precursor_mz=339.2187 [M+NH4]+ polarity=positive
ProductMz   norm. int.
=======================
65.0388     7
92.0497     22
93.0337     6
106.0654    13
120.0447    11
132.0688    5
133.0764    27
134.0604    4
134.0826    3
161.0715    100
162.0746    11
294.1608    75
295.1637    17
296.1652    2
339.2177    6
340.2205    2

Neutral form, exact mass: 321.1853. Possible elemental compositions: C17H24FN3O2 (-1.2 ppm), C12H25ClFN7 (+1.5 ppm), C18H28NO2P (-2.8 ppm), C19H28ClNO (-3.3 ppm), C14H28ClN3O3 (+9.2 ppm); 17 CHNOPSFCl formulas within 10 ppm. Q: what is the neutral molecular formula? C17H24FN3O2. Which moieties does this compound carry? tertiary amine; urea; benzene ring; aryl fluoride. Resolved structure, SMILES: CN1CCCN(C(=O)NC2CCCOc3ccc(F)cc32)CC1. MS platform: Bruker timsTOF Pro 2. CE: stepped 20/40/60 eV. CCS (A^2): 185.6.
